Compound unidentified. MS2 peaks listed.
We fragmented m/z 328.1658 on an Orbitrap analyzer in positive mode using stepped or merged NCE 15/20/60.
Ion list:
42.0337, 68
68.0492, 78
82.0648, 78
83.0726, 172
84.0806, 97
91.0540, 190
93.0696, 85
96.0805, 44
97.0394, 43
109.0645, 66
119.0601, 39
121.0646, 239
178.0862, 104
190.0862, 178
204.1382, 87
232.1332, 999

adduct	[M+H]+
neutral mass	327.1583
precursor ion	C18H22N3O3+
formula	C18H21N3O3
groups	amide; benzene ring; piperidine
smiles	Cc1ccccc1OCC(=O)N1CCC(Oc2cccnn2)CC1
